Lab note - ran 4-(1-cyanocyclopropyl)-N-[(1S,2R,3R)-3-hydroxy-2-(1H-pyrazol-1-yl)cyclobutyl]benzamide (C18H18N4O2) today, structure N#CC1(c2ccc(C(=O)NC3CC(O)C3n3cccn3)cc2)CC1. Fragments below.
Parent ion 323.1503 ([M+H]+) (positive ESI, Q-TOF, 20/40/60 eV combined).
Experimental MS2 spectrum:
major (above 30% of base peak): m/z 115.0547 [C9H7+], 170.0605 [C11H8NO+], 323.1507 [C18H19N4O2+]
moderate (5-30%): m/z 116.0521, 140.0499 [C10H6N+], 141.0575 [C10H7N+], 142.0656 [C10H8N+], 305.1400 [C18H17N4O+]
minor (below 5%): m/z 89.0388 [C7H5+], 137.0714 [C7H9N2O+]
CCS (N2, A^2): 184.4
